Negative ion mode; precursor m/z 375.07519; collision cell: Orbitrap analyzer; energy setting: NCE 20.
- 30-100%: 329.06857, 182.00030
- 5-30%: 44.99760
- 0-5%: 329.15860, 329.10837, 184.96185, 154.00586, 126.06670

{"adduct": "[M+HCOO]-", "formula": "C17H15ClN2O3", "smiles": "CC(NC(=O)Cn1c(=O)oc2ccc(Cl)cc21)c1ccccc1"}
